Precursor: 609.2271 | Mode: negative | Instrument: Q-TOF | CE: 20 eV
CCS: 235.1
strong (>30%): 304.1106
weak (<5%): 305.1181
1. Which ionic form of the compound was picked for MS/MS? [2M-H]-
2. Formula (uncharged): C15H16FN3O3
